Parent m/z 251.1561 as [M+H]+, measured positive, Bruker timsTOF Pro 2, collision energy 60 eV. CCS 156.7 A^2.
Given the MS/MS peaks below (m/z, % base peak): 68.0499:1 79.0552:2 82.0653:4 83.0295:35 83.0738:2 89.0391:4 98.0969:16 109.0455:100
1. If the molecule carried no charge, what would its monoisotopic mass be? 250.1481
2. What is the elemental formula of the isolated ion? C14H20FN2O+
3. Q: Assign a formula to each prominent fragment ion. 109.0455 C7H6F+, 98.0969 C6H12N+, 89.0391 C7H5+, 82.0653 C5H8N+
4. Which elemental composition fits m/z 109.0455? C7H6F+
5. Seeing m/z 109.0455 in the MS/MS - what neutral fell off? C7H14N2O
6. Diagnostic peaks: 109.0455 = fluorobenzyl
7. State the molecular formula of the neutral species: C14H19FN2O
8. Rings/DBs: 6
9. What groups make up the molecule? amide, secondary amine, benzene ring, piperidine, aryl fluoride
10. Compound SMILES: CC1CCNCC1NC(=O)Cc1ccccc1F
